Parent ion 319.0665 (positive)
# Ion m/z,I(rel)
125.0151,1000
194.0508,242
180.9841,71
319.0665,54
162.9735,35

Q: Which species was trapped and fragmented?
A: [M+H]+
Q: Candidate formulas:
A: C16H15ClN2OS (-0.4 ppm), C9H15FO11 (-1.9 ppm), C11H18ClF2O4P (-2.2 ppm), C12H13F2N2O4P (+3.5 ppm); 34 CHNOPSFCl formulas within 5 ppm
Q: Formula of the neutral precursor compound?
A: C16H15ClN2OS
Q: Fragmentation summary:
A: 194.0508 C9H10N2OS+, 125.0151 C7H6Cl+
Q: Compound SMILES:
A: n1(C)c(SCc2ccc(Cl)cc2)nc2cc(OC)ccc21
Q: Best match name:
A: 2-[(4-chlorophenyl)methylthio]-5-methoxy-1-methylbenzimidazole
Q: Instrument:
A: Orbitrap ID-X
Q: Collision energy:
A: NCE 30%
